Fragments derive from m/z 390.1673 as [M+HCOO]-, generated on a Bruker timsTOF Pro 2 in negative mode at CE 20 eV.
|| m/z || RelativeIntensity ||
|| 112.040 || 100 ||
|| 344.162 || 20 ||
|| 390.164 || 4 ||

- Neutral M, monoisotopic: 345.1689
- MolecularFormula: C18H23N3O4
- Fragmentation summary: 344.162 C18H22N3O4-; 112.040 C5H6NO2-
- Annotation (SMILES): CNC(=O)C1CC(=O)N(C2CN(C(=O)COc3ccc(C)cc3)C2)C1
